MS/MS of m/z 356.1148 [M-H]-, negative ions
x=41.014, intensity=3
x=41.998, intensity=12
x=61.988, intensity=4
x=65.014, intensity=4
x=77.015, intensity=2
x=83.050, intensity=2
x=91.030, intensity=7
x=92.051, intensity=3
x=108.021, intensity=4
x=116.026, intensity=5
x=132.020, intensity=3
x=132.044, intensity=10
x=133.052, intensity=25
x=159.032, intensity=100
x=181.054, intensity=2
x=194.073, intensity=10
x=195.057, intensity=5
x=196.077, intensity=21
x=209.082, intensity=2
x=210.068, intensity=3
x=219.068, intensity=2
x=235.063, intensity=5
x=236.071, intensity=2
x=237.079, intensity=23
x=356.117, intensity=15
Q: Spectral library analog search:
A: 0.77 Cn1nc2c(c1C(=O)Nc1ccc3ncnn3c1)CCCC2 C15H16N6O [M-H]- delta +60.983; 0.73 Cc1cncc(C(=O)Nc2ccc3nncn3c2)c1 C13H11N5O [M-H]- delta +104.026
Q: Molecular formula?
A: C20H15N5O2
Q: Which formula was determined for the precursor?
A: C20H14N5O2-
Q: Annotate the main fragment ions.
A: 237.079 C13H9N4O-; 159.032 C7H3N4O-; 133.052 C6H5N4-
Q: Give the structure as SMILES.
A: O=C(Nc1ccccc1)c1cccc(C(=O)Nc2ccc3nncn3c2)c1
Q: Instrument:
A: Orbitrap ID-X
Q: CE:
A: NCE 45%
